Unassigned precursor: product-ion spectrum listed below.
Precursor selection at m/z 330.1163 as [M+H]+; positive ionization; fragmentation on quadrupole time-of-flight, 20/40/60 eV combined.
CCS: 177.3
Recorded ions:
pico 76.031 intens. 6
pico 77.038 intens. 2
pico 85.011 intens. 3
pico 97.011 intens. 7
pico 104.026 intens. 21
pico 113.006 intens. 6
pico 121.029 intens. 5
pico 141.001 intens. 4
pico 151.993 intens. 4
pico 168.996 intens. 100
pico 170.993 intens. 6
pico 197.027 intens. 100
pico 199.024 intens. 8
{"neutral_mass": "329.1086", "precursor_ion": "C18H20NO3S+", "diagnostic_ions": "77.038 = phenyl", "formula": "C18H19NO3S", "rdbe": "10", "groups": "amide, benzene ring", "smiles": "CCS(=O)(=O)c1ccccc1C(=O)Nc1ccc2c(c1)CCC2"}
